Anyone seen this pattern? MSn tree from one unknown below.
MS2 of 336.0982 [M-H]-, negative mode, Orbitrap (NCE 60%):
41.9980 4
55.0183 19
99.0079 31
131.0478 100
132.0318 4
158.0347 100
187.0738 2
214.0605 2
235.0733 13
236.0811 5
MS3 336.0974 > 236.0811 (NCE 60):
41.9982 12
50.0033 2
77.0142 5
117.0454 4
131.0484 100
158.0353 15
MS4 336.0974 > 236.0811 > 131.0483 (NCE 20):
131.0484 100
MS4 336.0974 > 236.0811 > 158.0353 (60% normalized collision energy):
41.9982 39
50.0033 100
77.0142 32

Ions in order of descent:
C18H14N3O4- -(C4H4O3)-> C14H10N3O- -(C7H5O)-> C7H5N3-
C18H14N3O4- -(C4H4O3)-> C14H10N3O- -(C6H6)-> C8H4N3O-
Formula	C18H15N3O4
Smiles	O=C(O)CCC(=O)Nc1ccc2c(cnn2C(=O)c2ccccc2)c1
